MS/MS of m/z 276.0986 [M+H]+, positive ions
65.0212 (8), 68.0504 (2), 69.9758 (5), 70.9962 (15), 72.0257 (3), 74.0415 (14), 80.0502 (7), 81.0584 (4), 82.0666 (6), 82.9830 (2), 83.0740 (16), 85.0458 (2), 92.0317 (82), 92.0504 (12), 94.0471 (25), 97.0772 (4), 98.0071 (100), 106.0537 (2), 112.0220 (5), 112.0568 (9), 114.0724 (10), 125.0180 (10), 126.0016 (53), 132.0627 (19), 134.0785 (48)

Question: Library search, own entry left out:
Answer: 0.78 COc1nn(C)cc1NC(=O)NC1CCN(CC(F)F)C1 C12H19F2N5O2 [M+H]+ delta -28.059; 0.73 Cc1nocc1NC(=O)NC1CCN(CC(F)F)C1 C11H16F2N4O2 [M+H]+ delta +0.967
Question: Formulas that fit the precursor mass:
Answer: C11H15F2N3OS (+3.4 ppm), C9H19ClFNO5 (-8.2 ppm), C13H16ClF2NO (+9.0 ppm); 30 CHNOPSFCl formulas within 10 ppm
Question: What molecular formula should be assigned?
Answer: C11H15F2N3OS
Question: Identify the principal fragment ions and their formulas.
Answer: 134.0785 C6H10F2N+; 132.0627 C6H8F2N+; 126.0016 C5H4NOS+; 114.0724 C6H9FN+; 94.0471 C3H6F2N+; 92.0317 C3H4F2N+; 83.0740 C5H9N+; 74.0415 C3H5FN+
Question: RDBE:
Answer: 5
Question: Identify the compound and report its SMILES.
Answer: Cc1cc(C(=O)NC2CCN(CC(F)F)C2)ns1
Question: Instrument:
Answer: Bruker timsTOF Pro 2
Question: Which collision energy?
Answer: 60 eV
Question: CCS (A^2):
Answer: 159.4
